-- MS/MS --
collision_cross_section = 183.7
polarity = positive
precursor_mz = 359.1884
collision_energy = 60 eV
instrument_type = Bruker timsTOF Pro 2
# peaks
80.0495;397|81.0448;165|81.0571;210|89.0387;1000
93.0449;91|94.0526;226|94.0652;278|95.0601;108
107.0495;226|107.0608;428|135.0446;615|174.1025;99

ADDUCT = [M+H]+
FORMULA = C19H23FN4O2
SMILES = CN(CC1CC(F)CN1Cc1ncccn1)C(=O)c1cccc(CO)c1
NAME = N-{[(2S,4S)-4-fluoro-1-[(pyrimidin-2-yl)methyl]pyrrolidin-2-yl]methyl}-3-(hydroxymethyl)-N-methylbenzamide
